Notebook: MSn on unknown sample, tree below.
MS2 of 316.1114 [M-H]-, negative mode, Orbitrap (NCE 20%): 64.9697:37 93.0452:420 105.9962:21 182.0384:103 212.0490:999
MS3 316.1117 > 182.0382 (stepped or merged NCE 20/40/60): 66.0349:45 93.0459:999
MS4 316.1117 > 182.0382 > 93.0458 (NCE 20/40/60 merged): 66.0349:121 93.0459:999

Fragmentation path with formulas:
C16H18N3O2S- -(C9H10O)-> C7H8N3OS- -(C2H3NOS)-> C5H5N2-
From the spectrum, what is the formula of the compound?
C16H19N3O2S
SMILES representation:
O=S(=O)(CCc1ccccc1)NC1CN(c2ccccn2)C1
